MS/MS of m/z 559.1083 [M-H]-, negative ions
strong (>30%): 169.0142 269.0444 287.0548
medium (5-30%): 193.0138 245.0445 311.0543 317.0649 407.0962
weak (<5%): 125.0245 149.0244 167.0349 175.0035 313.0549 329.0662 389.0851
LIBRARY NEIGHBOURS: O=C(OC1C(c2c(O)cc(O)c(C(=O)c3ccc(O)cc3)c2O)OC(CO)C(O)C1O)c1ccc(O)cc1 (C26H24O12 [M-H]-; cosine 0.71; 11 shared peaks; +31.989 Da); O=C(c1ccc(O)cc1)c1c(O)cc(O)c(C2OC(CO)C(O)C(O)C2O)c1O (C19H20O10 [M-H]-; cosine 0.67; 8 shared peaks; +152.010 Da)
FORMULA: C26H24O14
FRAGMENTS: 287.0548 C15H11O6-, 269.0444 C15H9O5-, 169.0142 C7H5O5-
DIAGNOSTIC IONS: 169.0142 = gallate
SMILES: O=C(OC1C(c2c(O)cc(O)c(C(=O)c3ccc(O)cc3)c2O)OC(CO)C(O)C1O)c1cc(O)c(O)c(O)c1
INSTRUMENT: Orbitrap ID-X
COLLISION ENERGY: NCE 30%
